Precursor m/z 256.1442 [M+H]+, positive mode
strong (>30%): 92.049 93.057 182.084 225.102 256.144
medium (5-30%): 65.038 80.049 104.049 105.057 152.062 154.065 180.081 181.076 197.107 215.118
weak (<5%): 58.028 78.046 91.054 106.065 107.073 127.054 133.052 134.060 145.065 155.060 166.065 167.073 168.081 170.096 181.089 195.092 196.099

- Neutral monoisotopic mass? 255.1372
- Provide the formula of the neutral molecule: C15H17N3O
- Structural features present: amide, aniline nitrogen, benzene ring, pyridine
- Structure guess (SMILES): CNC(=O)c1ccc(C)c(NCc2ccncc2)c1
- Which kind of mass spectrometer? Orbitrap ID-X, MSn scans merged into one pseudo-MS2
- Energy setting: stepped or merged NCE 15/20/40/60
